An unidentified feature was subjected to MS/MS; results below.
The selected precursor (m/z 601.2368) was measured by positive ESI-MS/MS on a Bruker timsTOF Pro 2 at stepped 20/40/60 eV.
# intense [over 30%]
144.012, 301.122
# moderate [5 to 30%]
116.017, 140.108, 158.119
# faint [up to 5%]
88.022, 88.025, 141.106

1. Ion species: [2M+H]+
2. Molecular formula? C13H20N2O4S
3. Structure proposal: C1CCCN(C(=O)CN2CSCC2=O)C1CCC(=O)O
4. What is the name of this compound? 3-{1-[2-(4-oxo-1,3-thiazolidin-3-yl)acetyl]piperidin-2-yl}propanoic acid
